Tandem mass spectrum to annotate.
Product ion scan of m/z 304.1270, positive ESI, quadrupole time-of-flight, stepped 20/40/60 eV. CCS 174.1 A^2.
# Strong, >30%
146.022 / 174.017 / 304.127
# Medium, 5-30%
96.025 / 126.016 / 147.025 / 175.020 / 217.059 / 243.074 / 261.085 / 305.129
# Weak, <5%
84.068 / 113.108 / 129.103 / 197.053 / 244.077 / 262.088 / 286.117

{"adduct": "[M+H]+", "neutral_mass": "303.1195", "precursor_ion": "C13H17F3N3O2+", "formula": "C13H16F3N3O2", "smiles": "O=C(c1ccc(C(F)(F)F)nc1)N1CCN(CCO)CC1", "name": "2-{4-[6-(trifluoromethyl)pyridine-3-carbonyl]piperazin-1-yl}ethan-1-ol"}
